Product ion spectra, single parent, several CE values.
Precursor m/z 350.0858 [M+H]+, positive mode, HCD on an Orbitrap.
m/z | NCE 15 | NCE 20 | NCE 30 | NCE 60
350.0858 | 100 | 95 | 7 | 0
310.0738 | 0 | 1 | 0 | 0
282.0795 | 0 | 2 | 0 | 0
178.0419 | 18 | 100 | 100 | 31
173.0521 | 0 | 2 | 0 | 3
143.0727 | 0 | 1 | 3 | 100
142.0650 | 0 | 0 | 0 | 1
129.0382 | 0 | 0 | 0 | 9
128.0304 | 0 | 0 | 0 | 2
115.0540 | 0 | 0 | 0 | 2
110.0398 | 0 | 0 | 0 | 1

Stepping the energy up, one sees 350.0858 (C17H15ClF2N3O+) lose its lead to 143.0727 (C10H9N+).
Fragments	178.0419 C10H9ClN+, 143.0727 C10H9N+
Formula	C17H14ClF2N3O
Smiles	C(=O)(NCCc1c[nH]c2ccc(Cl)cc12)C(F)(F)c1cccnc1
